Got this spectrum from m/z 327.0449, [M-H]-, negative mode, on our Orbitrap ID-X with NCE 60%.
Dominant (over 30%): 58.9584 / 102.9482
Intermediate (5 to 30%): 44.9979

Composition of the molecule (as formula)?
C16H12N2O4S
Which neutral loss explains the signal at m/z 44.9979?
C15H10N2O2S
Which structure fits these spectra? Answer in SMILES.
O=C(NCc1ccoc1)c1cnc(-c2ccc3c(c2)OCO3)s1
